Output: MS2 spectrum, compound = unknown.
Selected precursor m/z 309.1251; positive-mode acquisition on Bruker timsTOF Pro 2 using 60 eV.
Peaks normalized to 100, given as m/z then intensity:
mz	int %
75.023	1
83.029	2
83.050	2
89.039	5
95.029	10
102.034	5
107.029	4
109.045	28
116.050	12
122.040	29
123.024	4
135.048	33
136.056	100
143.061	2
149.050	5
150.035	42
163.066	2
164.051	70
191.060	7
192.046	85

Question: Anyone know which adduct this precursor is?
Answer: [M+H]+
Question: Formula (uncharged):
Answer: C15H17FN2O4
Question: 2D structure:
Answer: O=C1CCc2cc(C(=O)NC3(CO)CCOC3)c(F)cc2N1
